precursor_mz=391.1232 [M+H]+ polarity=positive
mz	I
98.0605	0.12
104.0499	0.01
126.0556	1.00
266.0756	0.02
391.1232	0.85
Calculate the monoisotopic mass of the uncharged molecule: 390.1150
Candidate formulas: C21H18N4O2S (+2.2 ppm), C11H19FN10OS2 (-2.4 ppm), C12H21ClF6N2O3 (+3.7 ppm), C18H28ClO3PS (-6.7 ppm), C12H26N2O8S2 (+7.3 ppm); 157 CHNOPSFCl formulas within 10 ppm
Q: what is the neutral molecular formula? C21H18N4O2S
Precursor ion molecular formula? C21H19N4O2S+
Can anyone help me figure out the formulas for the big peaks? 126.0556 C6H8NO2+; 98.0605 C5H8NO+
Suggested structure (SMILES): O=C1CCC(=O)N1CCSc1nnc(-c2ccccc2)c(-c2ccccc2)n1
Which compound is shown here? 1-{2-[(5,6-diphenyl-1,2,4-triazin-3-yl)sulfanyl]ethyl}pyrrolidine-2,5-dione
Which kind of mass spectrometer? Bruker timsTOF Pro 2
Which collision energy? stepped 20/40/60 eV
Collision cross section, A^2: 195.2
